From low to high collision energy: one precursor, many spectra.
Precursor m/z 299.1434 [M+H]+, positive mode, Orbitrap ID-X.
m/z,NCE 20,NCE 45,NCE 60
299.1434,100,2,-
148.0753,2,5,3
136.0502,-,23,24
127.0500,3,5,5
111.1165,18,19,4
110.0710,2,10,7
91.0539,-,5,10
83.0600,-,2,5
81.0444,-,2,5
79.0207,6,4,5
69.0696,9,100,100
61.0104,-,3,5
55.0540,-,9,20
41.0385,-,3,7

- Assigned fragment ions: 111.1165 C8H15+; 69.0696 C5H9+; 55.0540 C4H7+
- MolecularFormula: C14H22N2O3S
- Tentative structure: CC1CC(C)CC(c2nc(C3(S(C)(=O)=O)CC3)no2)C1
